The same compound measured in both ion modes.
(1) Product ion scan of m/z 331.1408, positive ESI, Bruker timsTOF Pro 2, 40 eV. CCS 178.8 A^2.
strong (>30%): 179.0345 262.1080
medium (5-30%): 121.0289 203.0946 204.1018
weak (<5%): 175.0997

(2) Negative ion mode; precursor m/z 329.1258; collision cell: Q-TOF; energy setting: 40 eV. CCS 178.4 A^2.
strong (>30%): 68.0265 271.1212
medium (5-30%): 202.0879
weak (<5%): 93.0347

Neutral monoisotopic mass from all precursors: 330.1335 from 331.1408 as [M+H]+; 330.1331 from 329.1258 as [M-H]-.
{"formula": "C16H18N4O4", "fragments": "from the [M+H]+ precursor, 262.1080 C14H16NO4+, 204.1018 C12H14NO2+, 203.0946 C10H11N4O+, 179.0345 C9H7O4+, 121.0289 C7H5O2+", "smiles": "C(C1CCCN1C(=O)c1ccc(OCC(=O)O)cc1)n1cncn1"}
